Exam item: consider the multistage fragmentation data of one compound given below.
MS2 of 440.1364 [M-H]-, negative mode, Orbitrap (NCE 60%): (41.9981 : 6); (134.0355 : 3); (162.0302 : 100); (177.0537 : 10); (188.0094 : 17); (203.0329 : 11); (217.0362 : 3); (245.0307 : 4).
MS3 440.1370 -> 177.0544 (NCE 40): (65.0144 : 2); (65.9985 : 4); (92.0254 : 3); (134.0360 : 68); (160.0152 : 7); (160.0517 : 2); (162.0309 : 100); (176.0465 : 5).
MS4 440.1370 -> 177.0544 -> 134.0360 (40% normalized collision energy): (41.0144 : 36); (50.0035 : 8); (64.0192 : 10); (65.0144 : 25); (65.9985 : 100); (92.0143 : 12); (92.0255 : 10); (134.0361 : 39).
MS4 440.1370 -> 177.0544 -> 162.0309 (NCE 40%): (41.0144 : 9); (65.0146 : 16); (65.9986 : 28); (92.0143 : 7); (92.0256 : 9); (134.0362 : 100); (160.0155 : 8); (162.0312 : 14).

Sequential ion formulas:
C21H19FN5O5- -(C13H12FN2O3)-> C8H7N3O2- -(C2H3O)-> C6H4N3O-
C21H19FN5O5- -(C13H12FN2O3)-> C8H7N3O2- -(CH3)-> C7H4N3O2-
formula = C21H20FN5O5
smiles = COc1cc2nc(NC(=O)CN3C(=O)NC(C)(c4ccc(F)cc4)C3=O)[nH]c2cc1OC
